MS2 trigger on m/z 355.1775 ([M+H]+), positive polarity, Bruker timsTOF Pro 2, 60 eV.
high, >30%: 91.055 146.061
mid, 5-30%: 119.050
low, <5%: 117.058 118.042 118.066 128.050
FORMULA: C19H22N4O3
SMILES: Cn1cc(OC2CCCC2NC(=O)CN2Cc3ccccc3C2=O)cn1
